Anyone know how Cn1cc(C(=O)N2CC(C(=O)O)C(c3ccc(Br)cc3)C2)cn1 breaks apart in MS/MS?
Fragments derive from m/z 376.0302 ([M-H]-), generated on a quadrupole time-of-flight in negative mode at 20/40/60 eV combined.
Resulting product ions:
DOMINANT (> 30 %): [376.0307 [C16H15BrN3O3-] 194.9821 [C9H8Br-] 78.9190 [Br-]]
INTERMEDIATE (5–30 %): [124.0522 [C5H6N3O-]]
